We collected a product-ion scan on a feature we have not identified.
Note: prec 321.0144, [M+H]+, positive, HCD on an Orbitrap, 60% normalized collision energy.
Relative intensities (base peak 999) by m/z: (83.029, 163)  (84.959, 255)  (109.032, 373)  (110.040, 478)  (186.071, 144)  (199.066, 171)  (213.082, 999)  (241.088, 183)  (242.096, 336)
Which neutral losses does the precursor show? Br (a bromine radical) to 242.096; BrH (hydrogen bromide) to 241.088. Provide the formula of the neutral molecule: C13H10BrFN4. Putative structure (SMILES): Cc1cc2nn(-c3ccc(F)cc3)nc2c(Br)c1N.
